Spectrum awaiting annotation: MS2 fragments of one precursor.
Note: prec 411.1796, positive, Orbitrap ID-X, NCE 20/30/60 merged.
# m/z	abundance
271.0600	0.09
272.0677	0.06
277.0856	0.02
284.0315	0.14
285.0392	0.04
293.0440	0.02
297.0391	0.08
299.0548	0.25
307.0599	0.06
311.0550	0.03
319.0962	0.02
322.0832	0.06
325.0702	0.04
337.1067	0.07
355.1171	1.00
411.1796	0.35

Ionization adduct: [M+H]+. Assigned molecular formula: C24H26O6. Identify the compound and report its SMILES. COc1c(O)cc2oc3cc(O)c4c(c3c(=O)c2c1CC=C(C)C)OC(C)(C)CC4. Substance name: 1-Isomangostin.
